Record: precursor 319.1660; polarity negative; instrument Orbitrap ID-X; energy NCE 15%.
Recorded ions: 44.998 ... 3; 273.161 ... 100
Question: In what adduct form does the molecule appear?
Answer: [M+HCOO]-
Question: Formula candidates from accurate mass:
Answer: C16H22N2O2 (-1.2 ppm), C11H23ClN6 (+1.9 ppm), C11H22F4N2O (+3.5 ppm), C9H22N8S (-3.7 ppm), C9H19FN8O (+4.4 ppm)
Question: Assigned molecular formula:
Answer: C16H22N2O2
Question: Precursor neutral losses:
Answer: CH2O2 (formic acid from the adduct) to 273.161
Question: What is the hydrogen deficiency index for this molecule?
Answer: 7
Question: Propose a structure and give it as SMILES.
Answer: CCc1cc(NC(=O)C2(C)CCC(=O)NC2)ccc1C
